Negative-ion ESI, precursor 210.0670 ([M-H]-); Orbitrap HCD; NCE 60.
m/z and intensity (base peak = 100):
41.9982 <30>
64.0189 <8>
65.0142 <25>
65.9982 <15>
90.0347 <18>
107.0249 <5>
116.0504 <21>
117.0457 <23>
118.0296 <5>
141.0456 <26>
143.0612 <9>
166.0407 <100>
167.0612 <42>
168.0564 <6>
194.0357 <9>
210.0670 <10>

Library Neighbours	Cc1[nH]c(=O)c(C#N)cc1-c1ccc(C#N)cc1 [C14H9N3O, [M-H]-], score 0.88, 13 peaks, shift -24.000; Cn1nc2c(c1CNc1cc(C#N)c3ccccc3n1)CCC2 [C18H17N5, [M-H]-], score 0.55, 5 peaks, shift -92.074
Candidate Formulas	C12H9N3O (-1.4 ppm), C7H9F4N3 (+4.8 ppm)
Formula	C12H9N3O
Fragments	167.0612 C11H7N2-, 166.0407 C10H4N3-, 41.9982 CNO-
Rdbe	10
Groups	nitrile; pyridine
Smiles	Cc1[nH]c(=O)c(C#N)cc1-c1ccncc1
Name	milrinone
